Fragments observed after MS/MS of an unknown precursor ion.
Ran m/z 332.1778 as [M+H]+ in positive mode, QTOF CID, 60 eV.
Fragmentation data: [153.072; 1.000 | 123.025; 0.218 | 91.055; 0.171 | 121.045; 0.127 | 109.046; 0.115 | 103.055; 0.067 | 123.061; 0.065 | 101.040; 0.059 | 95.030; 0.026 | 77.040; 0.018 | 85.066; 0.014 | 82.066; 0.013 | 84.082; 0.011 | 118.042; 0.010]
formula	C18H22FN3O2
smiles	N1(C(=O)C(C)(OC)c2ccccc2F)CCC(n2ccnc2)CC1
